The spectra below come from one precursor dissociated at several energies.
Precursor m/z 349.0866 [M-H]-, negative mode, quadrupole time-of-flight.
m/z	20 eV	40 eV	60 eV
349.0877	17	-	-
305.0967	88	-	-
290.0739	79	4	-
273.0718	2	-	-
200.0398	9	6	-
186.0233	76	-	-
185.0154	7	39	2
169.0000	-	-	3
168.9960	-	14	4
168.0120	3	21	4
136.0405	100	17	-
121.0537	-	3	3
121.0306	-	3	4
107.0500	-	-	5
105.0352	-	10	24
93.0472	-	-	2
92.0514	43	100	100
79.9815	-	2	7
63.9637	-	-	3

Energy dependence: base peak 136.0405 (C7H6NO2-) at low CE -> 92.0514 (C6H6N-) at high CE.
1. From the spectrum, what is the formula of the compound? C16H18N2O5S
2. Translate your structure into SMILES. COc1ccc(C)cc1S(=O)(=O)NCCc1cccc(C(=O)O)n1
